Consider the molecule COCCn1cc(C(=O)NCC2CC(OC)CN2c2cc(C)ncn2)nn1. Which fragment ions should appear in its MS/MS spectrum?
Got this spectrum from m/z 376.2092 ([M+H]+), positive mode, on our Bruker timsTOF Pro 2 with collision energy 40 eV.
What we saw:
LARGE, above 30% of base peak	206.1300 [C11H16N3O+]	174.1038 [C10H12N3+]
MEDIUM, 5-30%	249.1358 [C12H17N4O2+]	160.0882 [C9H10N3+]	134.0725 [C7H8N3+]
SMALL, below 5%	233.1411 [C12H17N4O+]	223.1562 [C11H19N4O+]	217.1093 [C11H13N4O+]	192.1148 [C10H14N3O+]	172.0883 [C10H10N3+]	166.0982 [C8H12N3O+]	165.0912	122.0726 [C6H8N3+]
Collision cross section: 180.1
